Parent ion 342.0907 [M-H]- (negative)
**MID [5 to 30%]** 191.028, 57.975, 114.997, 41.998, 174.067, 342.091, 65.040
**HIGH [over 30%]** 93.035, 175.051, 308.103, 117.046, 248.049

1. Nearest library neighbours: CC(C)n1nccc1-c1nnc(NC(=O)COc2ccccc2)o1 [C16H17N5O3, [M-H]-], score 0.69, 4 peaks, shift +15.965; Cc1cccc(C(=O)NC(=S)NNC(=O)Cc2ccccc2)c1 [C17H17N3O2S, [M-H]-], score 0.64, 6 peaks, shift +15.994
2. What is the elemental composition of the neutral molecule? C17H17N3O3S
3. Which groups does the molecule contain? amide, benzene ring
4. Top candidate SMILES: Cc1ccc(C(=O)NNC(=S)NC(=O)COc2ccccc2)cc1
5. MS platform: Orbitrap ID-X, MSn scans merged into one pseudo-MS2
6. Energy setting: NCE 20/30/40/60 merged
